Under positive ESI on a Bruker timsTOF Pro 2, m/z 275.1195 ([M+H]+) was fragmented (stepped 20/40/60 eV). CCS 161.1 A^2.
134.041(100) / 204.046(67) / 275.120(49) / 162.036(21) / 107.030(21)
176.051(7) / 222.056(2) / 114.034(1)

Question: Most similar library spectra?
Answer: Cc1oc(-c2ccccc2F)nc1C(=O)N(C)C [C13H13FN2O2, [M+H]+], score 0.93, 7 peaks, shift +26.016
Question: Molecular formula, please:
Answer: C15H15FN2O2
Question: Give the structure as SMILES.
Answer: Cc1oc(-c2ccccc2F)nc1C(=O)N1CCCC1
